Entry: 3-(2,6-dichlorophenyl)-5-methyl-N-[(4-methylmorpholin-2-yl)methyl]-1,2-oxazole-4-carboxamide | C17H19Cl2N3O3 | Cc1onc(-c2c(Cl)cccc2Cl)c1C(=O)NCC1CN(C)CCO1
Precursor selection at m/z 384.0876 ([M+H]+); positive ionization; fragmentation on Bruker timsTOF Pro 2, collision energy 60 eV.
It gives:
strong (>30%): 156.961 183.972 [C8H4Cl2N+] 211.967 [C9H4Cl2NO+]
medium (5-30%): 70.065 [C4H8N+] 86.096 [C5H12N+] 114.092 [C6H12NO+] 147.995 149.003
weak (<5%): 96.081 [C6H10N+] 114.034
Ion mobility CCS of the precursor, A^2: 185.7
